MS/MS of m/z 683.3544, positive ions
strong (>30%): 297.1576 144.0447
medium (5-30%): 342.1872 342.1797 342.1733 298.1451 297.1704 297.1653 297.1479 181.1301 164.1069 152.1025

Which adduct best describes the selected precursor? [2M+H]+. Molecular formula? C19H23N3O3. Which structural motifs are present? amide, nitrile, benzene ring, piperidine. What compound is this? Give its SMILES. Cc1cc(C#N)ccc1C(=O)N1CCC(C2CCC(C(N)=O)O2)CC1. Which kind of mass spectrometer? Bruker timsTOF Pro 2. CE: 60 eV. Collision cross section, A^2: 254.5.
